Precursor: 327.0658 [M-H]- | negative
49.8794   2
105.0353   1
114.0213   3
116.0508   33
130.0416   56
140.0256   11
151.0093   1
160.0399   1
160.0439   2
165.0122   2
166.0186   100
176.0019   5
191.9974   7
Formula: C16H13ClN4O2
Smiles: O=C(CNC(=O)c1ccccc1)Nc1n[nH]c2c(Cl)cccc12
Instrument: Bruker timsTOF Pro 2
Collision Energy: 60 eV
Ccs: 176.8
